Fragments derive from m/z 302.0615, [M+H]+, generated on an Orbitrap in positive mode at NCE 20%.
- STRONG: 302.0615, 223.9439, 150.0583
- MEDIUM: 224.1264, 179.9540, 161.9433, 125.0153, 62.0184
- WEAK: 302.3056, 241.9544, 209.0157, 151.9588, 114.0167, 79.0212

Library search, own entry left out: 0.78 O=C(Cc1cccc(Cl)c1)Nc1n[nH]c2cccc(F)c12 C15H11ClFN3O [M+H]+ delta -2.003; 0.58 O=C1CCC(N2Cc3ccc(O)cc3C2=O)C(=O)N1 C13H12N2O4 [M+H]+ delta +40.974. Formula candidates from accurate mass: C13H16ClNO3S (+0.9 ppm), C19H8FNO2 (+1.1 ppm), C11H9F6NO2 (+1.6 ppm), C11H18ClF2NS2 (+1.7 ppm), C13H14Cl2FN3 (-2.2 ppm); 26 CHNOPSFCl formulas within 5 ppm. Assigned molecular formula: C13H16ClNO3S. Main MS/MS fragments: 150.0583 C5H12NO2S+, 125.0153 C7H6Cl+, 62.0184 C2H6S+. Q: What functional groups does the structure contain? amide, sulfone, benzene ring, pyrrolidine, aryl chloride. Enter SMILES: c1(Cl)ccccc1CC(=O)N1CCC(S(C)(=O)=O)C1.
